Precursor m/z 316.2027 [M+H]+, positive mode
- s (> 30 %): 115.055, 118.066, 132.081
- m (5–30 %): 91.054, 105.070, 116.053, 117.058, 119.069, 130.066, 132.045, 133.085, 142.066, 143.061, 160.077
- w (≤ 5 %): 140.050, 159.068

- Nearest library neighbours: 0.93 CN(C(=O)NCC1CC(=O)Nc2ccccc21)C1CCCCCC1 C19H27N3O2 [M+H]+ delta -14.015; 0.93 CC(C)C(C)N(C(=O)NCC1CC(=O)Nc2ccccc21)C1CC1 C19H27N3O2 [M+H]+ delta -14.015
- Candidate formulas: C18H25N3O2 (+2.4 ppm), C16H30NO3P (-2.9 ppm), C15H29ClF3N (+4.3 ppm), C13H25F4N3O (+6.5 ppm); 18 CHNOPSFCl formulas within 10 ppm
- Which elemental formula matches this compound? C18H25N3O2
- Identity: 1-[(2-oxo-1,2,3,4-tetrahydroquinolin-4-yl)methyl]-3-[(1-propylcyclopropyl)methyl]urea
- Translate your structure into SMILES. CCCC1(CNC(=O)NCC2CC(=O)Nc3ccccc32)CC1
- MS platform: Bruker timsTOF Pro 2
- Collision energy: 60 eV
- Collision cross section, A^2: 177.1
